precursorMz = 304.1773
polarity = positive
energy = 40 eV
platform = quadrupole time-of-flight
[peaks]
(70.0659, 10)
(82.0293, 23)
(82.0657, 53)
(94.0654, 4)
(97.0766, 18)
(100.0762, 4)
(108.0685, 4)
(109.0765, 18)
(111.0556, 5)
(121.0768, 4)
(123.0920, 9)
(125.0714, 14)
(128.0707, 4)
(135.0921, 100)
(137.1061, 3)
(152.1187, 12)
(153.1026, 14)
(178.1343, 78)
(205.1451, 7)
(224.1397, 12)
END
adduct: [M+H]+
formula: C15H21N5O2
groups: amide; tertiary amine; pyrazole
smiles: Cc1cc(NC(=O)C(C)N2CC(n3nc(C)cc3C)C2)on1
